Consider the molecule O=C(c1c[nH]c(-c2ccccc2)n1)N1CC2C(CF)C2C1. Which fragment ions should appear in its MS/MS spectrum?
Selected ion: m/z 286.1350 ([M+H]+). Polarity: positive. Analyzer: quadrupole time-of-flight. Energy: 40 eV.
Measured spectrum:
171.056 999 C10H7N2O+
116.050 228
143.061 136
189.067 37
CCS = 171.6
